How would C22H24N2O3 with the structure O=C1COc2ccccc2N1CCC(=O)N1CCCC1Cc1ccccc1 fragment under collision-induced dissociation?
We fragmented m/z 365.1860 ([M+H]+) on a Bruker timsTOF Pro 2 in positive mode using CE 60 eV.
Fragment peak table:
162.1285	34	C11H16N+
162.0556	82	C9H8NO2+
150.0556	48	C8H8NO2+
145.1017	24	C11H13+
134.0605	999	C8H8NO+
117.0705	36	C9H9+
107.0497	208	C7H7O+
106.0655	54	C7H8N+
91.0549	120	C7H7+
79.0544	55	C6H7+
77.0390	84	C6H5+
Collision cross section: 182.3
